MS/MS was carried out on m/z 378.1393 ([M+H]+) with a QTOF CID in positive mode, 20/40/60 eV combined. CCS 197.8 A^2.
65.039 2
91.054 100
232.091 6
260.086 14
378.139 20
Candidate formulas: C20H19N5OS (+2.6 ppm), C19H21ClFN3O2 (+3.7 ppm), C16H19N5O6 (-4.0 ppm), C12H15F4N9O (-4.1 ppm), C12H17F6N5O2 (+9.0 ppm); 101 CHNOPSFCl formulas within 10 ppm. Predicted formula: C20H19N5OS. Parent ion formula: C20H20N5OS+. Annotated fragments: 260.086 C13H14N3OS+, 232.091 C12H14N3S+, 91.054 C7H7+. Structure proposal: Cc1nnc(SC(C)C(=O)Nc2cccc(C#N)c2)n1Cc1ccccc1.
